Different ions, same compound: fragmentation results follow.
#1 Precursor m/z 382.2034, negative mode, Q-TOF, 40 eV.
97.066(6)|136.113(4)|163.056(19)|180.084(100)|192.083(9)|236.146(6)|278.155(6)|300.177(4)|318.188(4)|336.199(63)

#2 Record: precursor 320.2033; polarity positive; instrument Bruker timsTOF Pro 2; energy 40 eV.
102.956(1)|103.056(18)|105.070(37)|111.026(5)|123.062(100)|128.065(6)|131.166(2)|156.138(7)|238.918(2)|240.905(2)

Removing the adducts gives 337.2052 from 382.2034 as [M+HCOO]-; 337.2066 from 320.2033 as [M+H-H2O]+.
Give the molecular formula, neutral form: C19H28FNO3
Note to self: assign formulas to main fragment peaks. from the [M+H-H2O]+ precursor, 123.062 C8H8F+, 105.070 C8H9+
Putative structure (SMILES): CC(CC(=O)NCC(C)(C)C1(O)CCOCC1)c1ccc(F)cc1
